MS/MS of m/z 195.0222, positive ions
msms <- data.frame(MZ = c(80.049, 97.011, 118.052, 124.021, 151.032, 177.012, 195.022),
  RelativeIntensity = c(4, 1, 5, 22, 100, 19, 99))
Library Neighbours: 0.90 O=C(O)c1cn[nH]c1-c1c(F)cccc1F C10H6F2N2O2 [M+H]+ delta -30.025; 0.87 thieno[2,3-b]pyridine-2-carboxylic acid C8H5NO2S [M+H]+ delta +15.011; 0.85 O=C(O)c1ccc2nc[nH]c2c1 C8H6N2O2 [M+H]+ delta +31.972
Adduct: [M+H]+
Neutral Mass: 194.0150
Formula: C8H6N2O2S
Fragments: 177.012 C8H5N2OS+; 151.032 C7H7N2S+
Rdbe: 7
Smiles: O=C(O)c1ccc(-c2ccn[nH]2)s1
Instrument: Orbitrap ID-X
Collision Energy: NCE 20%
